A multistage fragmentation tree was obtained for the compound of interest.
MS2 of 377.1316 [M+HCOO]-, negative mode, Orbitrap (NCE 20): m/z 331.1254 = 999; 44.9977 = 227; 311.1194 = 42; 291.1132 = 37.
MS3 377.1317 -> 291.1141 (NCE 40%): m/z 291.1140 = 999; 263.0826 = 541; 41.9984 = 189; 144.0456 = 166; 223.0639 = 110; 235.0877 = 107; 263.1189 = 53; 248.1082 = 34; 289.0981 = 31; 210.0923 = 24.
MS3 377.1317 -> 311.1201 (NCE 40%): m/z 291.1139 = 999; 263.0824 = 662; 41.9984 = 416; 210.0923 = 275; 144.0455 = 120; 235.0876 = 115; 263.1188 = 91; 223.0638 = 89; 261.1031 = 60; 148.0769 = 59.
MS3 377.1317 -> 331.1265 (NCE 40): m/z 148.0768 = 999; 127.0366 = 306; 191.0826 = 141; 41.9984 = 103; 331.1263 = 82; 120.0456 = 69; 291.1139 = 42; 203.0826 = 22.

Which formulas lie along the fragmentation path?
C19H19F2N2O4- -(CH4F2O2)-> C18H15N2O2-
C19H19F2N2O4- -(CH3FO2)-> C18H16FN2O2-
C19H19F2N2O4- -(CH2O2)-> C18H17F2N2O2-
{"formula": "C18H18F2N2O2", "smiles": "O=C(NCCc1cccc(F)c1F)c1cc(=O)[nH]c2c1CCCC2"}
